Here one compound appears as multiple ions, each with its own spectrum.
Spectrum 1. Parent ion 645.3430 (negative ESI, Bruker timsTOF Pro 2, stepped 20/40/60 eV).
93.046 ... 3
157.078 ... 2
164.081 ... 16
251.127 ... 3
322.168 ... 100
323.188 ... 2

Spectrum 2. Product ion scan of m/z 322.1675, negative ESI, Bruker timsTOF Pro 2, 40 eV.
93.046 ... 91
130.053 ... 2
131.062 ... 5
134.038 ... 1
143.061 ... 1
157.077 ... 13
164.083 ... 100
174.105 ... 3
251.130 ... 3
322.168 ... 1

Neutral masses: 323.1751 from 645.3430 as [2M-H]-; 323.1748 from 322.1675 as [M-H]-.
Formula	C18H21N5O
Fragments	from the [2M-H]- precursor, 322.168 C18H20N5O-; 164.081 C8H10N3O-
Smiles	CCNC(=O)c1ccc(NCCCc2nc3ccccc3[nH]2)nc1
